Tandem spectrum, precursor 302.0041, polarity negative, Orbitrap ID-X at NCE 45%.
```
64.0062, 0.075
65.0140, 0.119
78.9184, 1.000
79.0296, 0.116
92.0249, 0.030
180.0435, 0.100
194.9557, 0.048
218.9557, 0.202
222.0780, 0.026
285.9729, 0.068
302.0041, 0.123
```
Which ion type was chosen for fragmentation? [M-H]-. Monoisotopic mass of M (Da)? 303.0120. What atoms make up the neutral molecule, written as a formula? C12H10BrN5. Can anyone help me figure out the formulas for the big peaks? 285.9729 C11H5BrN5-; 78.9184 Br-. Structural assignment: CNc1ncnc2c1cnn2-c1cccc(Br)c1.
